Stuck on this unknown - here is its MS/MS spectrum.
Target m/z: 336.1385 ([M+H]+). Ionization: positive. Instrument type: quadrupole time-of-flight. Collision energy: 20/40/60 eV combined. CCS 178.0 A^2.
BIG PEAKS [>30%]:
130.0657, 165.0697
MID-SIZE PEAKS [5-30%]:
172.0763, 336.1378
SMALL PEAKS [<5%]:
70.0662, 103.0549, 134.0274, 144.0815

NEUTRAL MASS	335.1304
PRECURSOR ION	C16H22N3O3S+
FRAGMENTS	172.0763 C11H10NO+, 144.0815 C10H10N+, 130.0657 C9H8N+
FORMULA	C16H21N3O3S
RDBE	8
GROUPS	amide; sulfonamide; benzene ring; indole; pyrrolidine
NAME	1-[3-(1H-indol-5-yl)propanoyl]-N-methylpyrrolidine-3-sulfonamide
SMILES	C(Cc1ccc2[nH]ccc2c1)C(=O)N1CCC(S(=O)(=O)NC)C1
